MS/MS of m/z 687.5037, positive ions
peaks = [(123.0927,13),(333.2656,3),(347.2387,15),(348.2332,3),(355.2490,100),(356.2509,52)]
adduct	[2M+Na]+
formula	C19H32N4O
rdbe	6
smiles	CC(C)n1cc(CN2CCCN(C(=O)C3CCCCC3)CC2)cn1
name	1-cyclohexanecarbonyl-4-{[1-(propan-2-yl)-1H-pyrazol-4-yl]methyl}-1,4-diazepane
instrument	Bruker timsTOF Pro 2
collision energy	40 eV
ccs	254.9
